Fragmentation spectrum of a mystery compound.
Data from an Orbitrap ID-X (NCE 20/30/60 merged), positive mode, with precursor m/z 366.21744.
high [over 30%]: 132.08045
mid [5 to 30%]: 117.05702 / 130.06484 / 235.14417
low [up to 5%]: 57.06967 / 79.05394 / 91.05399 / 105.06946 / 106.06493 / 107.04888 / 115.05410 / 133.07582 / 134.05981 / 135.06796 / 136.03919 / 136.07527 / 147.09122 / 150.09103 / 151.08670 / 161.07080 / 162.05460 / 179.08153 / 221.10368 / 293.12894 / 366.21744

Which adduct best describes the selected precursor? [M+H]+
Monoisotopic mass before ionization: 365.2103
Annotated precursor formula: C22H28N3O2+
Major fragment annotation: 235.14417 C13H19N2O2+, 132.08045 C9H10N+, 130.06484 C9H8N+, 117.05702 C8H7N+
m/z 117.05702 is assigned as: C8H7N+
Single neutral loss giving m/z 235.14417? C9H9N
So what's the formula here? C22H27N3O2
What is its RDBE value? 11
Identify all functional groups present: amide; pyridine
Structure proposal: CC(C)CN(C(=O)c1cc(C2CC2)[nH]c(=O)c1)C1CCCc2cccnc21
